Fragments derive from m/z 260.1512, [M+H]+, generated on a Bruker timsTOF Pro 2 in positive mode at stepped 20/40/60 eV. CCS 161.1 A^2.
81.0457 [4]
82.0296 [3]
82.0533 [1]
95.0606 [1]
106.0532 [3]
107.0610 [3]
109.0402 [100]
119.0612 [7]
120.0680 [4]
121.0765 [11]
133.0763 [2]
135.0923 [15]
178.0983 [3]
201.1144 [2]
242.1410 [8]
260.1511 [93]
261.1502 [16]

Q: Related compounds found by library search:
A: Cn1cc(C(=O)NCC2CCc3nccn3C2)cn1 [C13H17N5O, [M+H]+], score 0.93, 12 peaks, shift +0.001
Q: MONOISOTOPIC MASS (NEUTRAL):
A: 259.1433
Q: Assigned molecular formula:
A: C13H17N5O
Q: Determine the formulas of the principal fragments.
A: 242.1410 C13H16N5+, 135.0923 C8H11N2+, 121.0765 C7H9N2+, 120.0680 C7H8N2+, 119.0612 C7H7N2+, 109.0402 C5H5N2O+, 107.0610 C6H7N2+, 81.0457 C4H5N2+
Q: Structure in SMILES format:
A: c1cn2c(n1)CC(CNC(=O)c1cnn(C)c1)CC2
Q: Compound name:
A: N-({5H,6H,7H,8H-imidazo[1,2-a]pyridin-7-yl}methyl)-1-methyl-1H-pyrazole-4-carboxamide
